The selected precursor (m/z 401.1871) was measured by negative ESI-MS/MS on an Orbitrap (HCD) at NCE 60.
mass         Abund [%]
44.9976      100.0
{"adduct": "[M+HCOO]-", "candidate_formulas": "C16H25F5N2O (+0.5 ppm), C14H22F2N8O (+1.2 ppm), C16H28N4O3S (+1.9 ppm), C11H23F3N8O2 (-2.0 ppm); 25 CHNOPSFCl formulas within 5 ppm", "formula": "C16H28N4O3S", "class": "Organoheterocyclic compounds > Piperidines > Piperidinecarboxylic acids and derivatives", "smiles": "C(C)(CC)NC(=O)C1CCN(S(=O)(=O)c2cn(C(C)C)cn2)CC1", "name": "N-(BUTAN-2-YL)-1-{[1-(PROPAN-2-YL)-1H-IMIDAZOL-4-YL]SULFONYL}PIPERIDINE-4-CARBOXAMIDE"}
